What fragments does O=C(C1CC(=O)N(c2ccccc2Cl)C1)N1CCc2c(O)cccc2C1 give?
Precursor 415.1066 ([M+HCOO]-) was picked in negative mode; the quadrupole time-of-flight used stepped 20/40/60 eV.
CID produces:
s (> 30 %) at m/z 98.0248 [C4H4NO2-],230.0825 [C13H12NO3-],369.1013 [C20H18ClN2O3-].
m (5–30 %) at m/z 212.0710 [C13H10NO2-].
w (≤ 5 %) at m/z 96.0087 [C4H2NO2-],146.0620 [C9H8NO-],214.0525 [C12H8NO3-].
